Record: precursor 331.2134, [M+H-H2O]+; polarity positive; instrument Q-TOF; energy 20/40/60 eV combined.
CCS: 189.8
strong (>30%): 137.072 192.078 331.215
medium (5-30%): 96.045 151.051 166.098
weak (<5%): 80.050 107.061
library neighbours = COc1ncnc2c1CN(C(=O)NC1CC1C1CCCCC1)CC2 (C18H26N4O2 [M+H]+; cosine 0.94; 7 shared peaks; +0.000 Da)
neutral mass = 348.2161
formula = C18H28N4O3
fragments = 192.078 C9H10N3O2+; 166.098 C8H12N3O+; 151.051 C7H7N2O2+; 137.072 C7H9N2O+; 96.045 C5H6NO+
smiles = O(CC)C(=O)c1cnc(NC2CC(N3CCOCC3)C2(C)C)nc1C
